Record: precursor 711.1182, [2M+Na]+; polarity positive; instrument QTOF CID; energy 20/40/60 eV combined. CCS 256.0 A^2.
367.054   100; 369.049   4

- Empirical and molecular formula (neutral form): C14H14F2N2O4S
